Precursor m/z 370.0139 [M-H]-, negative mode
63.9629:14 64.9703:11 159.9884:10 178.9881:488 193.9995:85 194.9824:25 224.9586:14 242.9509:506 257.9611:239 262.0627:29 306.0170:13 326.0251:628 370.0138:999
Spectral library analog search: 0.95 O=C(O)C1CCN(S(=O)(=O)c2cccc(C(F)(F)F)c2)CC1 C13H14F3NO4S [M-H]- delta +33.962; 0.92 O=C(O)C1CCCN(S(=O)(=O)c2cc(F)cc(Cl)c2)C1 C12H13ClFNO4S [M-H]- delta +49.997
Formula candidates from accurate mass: C13H13ClF3NO4S (+1.6 ppm), C14H9ClF3N5S (-2.0 ppm), C9H6F5N7O2S (-3.3 ppm), C12H11ClN5O5P (+6.9 ppm); 161 CHNOPSFCl formulas within 10 ppm
Provide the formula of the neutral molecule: C13H13ClF3NO4S
Fragmentation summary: 326.0251 C12H12ClF3NO2S-; 242.9509 C7H3ClF3O2S-; 178.9881 C7H3ClF3-
Structural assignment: O=C(O)C1CCN(S(=O)(=O)c2ccc(Cl)c(C(F)(F)F)c2)CC1
MS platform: Bruker timsTOF Pro 2
CE: stepped 20/40/60 eV
CCS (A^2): 176.6
